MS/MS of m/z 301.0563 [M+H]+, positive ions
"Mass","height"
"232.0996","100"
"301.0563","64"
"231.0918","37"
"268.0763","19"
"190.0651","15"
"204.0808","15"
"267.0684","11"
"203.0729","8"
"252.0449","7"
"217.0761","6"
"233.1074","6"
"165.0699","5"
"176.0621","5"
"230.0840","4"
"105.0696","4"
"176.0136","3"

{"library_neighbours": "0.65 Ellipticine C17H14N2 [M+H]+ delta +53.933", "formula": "C16H13ClN2S", "smiles": "Cc1ccccc1C1=NCC(=S)Nc2ccc(Cl)cc21", "instrument": "Orbitrap ID-X, MSn scans merged into one pseudo-MS2", "collision_energy": "merged NCE 20/40/45/60"}
